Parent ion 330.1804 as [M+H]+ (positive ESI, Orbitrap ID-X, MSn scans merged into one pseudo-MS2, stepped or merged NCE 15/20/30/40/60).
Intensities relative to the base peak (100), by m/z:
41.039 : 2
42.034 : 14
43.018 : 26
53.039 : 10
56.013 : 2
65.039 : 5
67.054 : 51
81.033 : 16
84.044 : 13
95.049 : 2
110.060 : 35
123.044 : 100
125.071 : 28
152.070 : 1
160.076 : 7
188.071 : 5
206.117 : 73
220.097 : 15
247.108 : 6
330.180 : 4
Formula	C18H23N3O3
Smiles	Cc1cc(OC2CCN(C(=O)c3cc(C)oc3C)CC2)nc(C)n1
